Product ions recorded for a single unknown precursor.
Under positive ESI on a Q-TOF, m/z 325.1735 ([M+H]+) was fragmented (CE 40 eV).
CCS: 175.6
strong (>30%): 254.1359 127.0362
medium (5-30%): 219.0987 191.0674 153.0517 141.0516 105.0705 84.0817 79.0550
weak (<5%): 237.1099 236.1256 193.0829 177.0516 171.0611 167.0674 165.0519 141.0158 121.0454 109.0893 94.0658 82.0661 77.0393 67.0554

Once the [M+H]+ adduct is accounted for, M = 325.1735 - 1.0073 = 324.1662 Da.
There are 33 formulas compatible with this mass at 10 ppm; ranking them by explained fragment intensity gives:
C17H22F2N2O2 +4.0 ppm, 93%
C10H19F3N8O +8.7 ppm, 88%
C12H28N4O2S2 +2.6 ppm, 84%
C22H22F2 -8.4 ppm, 77%
C17H28N2S2 -9.8 ppm, 76%
Given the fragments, C17H22F2N2O2 is the most plausible formula (+4.0 ppm; RDBE 7).
Consistent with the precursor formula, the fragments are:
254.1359 C14H18F2NO+, loss of C3H5NO
191.0674 C12H9F2+, loss of C5H14N2O2
153.0517 C9H7F2+, loss of C8H16N2O2
127.0362 C7H5F2+, loss of C10H18N2O2
84.0817 C5H10N+, loss of C12H13F2NO2; tetrahydropyridinium (piperidine type)
Possible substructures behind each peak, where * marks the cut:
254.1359 *N1C2CCC1CC(O)(Cc1ccc(F)cc1F)C2
127.0362 *Cc1ccc(F)cc1F
ID: CCNC(=O)N1C2CCC1CC(O)(Cc1ccc(F)cc1F)C2  FORMULA: C17H22F2N2O2
